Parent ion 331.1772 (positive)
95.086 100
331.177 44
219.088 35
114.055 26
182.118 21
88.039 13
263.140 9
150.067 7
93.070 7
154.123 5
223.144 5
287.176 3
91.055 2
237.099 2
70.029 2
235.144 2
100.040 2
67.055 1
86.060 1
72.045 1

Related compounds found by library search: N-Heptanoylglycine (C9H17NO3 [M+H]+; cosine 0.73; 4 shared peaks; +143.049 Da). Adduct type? [M+H]+. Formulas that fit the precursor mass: C17H22N4O3 (+2.2 ppm), C17H30O2S2 (+3.6 ppm), C9H26N6O5S (+4.2 ppm), C10H27FN6OS2 (+8.3 ppm); 39 CHNOPSFCl formulas within 10 ppm. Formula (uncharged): C17H22N4O3. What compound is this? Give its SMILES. c1ccn(Cc2cc(C(=O)N3CCOCC3CC3CCC3)no2)n1. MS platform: Bruker timsTOF Pro 2. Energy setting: 20 eV. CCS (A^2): 177.7.
